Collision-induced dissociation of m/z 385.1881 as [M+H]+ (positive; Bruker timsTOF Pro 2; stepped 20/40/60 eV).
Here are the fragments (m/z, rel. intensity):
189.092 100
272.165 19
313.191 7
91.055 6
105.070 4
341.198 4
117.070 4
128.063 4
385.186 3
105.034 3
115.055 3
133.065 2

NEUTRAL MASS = 384.1798
PRECURSOR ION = C20H25N4O4+
FRAGMENTS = 341.198 C19H25N4O2+, 272.165 C17H22NO2+, 189.092 C12H13O2+, 128.063 C10H8+, 117.070 C9H9+, 105.070 C8H9+, 105.034 C7H5O+, 91.055 C7H7+
NEUTRAL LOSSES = CO2 (carbon dioxide) to 341.198
DIAGNOSTIC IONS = 105.034 = benzoyl; 91.055 = benzyl/tropylium
FORMULA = C20H24N4O4
RDBE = 11
GROUPS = carboxylic acid; amide; benzene ring; piperidine
SMILES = O=C(O)c1cn(C2CCCN(C(=O)c3ccc(C4CCOCC4)cc3)C2)nn1
